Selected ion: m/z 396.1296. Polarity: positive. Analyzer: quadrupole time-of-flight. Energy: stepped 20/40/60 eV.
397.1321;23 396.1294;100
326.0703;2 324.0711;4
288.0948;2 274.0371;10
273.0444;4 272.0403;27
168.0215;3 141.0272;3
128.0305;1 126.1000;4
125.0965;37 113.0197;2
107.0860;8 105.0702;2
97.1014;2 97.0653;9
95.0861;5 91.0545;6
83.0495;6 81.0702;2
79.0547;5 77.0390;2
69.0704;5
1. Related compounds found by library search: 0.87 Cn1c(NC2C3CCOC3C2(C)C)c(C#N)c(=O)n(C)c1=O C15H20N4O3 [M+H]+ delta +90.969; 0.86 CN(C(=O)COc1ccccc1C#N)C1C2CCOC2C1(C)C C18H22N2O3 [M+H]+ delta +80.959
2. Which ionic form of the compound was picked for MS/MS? [M+H]+
3. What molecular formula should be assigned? C19H20ClF2N3O2
4. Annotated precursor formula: C19H21ClF2N3O2+
5. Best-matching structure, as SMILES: CN(c1cnn(-c2ccc(F)cc2F)c(=O)c1Cl)C1C2CCOC2C1(C)C
